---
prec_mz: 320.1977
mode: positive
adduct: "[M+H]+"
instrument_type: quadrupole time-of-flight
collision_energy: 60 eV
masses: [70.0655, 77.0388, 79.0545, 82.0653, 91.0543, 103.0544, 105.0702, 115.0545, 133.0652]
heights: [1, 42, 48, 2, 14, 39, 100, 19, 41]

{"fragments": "133.0652 C9H9O+, 115.0545 C9H7+, 105.0702 C8H9+, 103.0544 C8H7+, 91.0543 C7H7+, 79.0545 C6H7+, 77.0388 C6H5+", "diagnostic_ions": "91.0543 = benzyl/tropylium, 77.0388 = phenyl", "formula": "C17H25N3O3", "rdbe": "7", "groups": "amide; tertiary amine; benzene ring; morpholine", "smiles": "CCc1ccccc1C(=O)N1CCOC(CN(C)CC(N)=O)C1"}
